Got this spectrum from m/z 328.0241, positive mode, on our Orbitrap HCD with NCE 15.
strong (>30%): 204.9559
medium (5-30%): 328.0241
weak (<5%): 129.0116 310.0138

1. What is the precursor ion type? [M+H]+
2. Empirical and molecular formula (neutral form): C12H13N3O2S3
3. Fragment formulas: 204.9559 C5H5N2OS3+
4. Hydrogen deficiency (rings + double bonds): 8
5. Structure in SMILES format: N(C(=O)CSc1nnc(SC)s1)c1ccc(OC)cc1
